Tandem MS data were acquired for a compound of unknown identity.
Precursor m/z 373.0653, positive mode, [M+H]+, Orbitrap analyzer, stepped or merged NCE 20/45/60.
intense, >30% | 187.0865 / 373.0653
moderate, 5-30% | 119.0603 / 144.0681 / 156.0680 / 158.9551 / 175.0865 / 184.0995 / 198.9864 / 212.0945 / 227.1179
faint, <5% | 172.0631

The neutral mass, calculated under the [M+H]+ assumption, is 373.0653 - 1.0073 = 372.0580 Da.
The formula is C17H17BrN4O (-1.5 ppm, RDBE 11).
How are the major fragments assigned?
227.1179 C14H15N2O+, loss of C3H3BrN2
212.0945 C13H12N2O+, loss of C4H6BrN2
198.9864 C7H8BrN2+, loss of C10H10N2O
187.0865 C11H11N2O+, loss of C6H7BrN2
184.0995 C12H12N2+, loss of C5H6BrN2O
175.0865 C10H11N2O+, loss of C7H7BrN2
158.9551 C4H4BrN2+, loss of C13H14N2O
156.0680 C10H8N2+, loss of C7H10BrN2O
144.0681 C9H8N2+, loss of C8H10BrN2O
Hence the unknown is COc1ccc2nccc(N3CC(Cn4cc(Br)cn4)C3)c2c1, corresponding to C17H17BrN4O.
